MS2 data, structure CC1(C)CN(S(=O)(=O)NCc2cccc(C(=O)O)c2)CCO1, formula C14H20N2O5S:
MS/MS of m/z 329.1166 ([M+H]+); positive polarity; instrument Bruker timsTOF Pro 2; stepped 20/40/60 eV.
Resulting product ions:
>30%: 84.0807 [C5H10N+] / 115.0994 [C6H13NO+] / 116.1075 [C6H14NO+] / 135.0444 [C8H7O2+]. 5-30%: 77.0387 [C6H5+] / 79.0542 [C6H7+] / 91.0547 [C7H7+] / 107.0497 [C7H7O+] / 114.0917 [C6H12NO+] / 119.0497 [C8H7O+] / 134.0601 [C8H8NO+] / 150.0557 [C8H8NO2+] / 178.0533 [C6H12NO3S+] / 311.1065 [C14H19N2O4S+] / 329.1180 [C14H21N2O5S+]. <5%: 98.0971 [C6H12N+].
CCS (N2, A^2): 165.9
